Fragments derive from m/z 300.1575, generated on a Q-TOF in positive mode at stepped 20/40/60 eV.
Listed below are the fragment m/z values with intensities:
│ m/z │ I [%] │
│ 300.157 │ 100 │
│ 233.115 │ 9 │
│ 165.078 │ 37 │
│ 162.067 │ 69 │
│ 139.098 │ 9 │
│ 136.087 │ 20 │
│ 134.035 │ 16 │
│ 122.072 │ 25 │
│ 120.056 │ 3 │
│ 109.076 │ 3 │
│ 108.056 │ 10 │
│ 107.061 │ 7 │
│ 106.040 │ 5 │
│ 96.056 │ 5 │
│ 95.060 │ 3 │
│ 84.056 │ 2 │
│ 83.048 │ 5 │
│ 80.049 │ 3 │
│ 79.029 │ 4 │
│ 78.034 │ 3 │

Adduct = [M+H]+
Neutral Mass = 299.1495
Candidate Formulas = C14H17N7O (+2.6 ppm), C14H25N3S2 (+4.1 ppm), C19H19F2N (+5.6 ppm), C9H23FN5O3P (-6.8 ppm), C8H22ClN7O3 (+9.9 ppm); 29 CHNOPSFCl formulas within 10 ppm
Formula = C14H17N7O
Smiles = O=C(Nc1cnc(C2CC2)nc1)NC1CCc2ncnn2C1
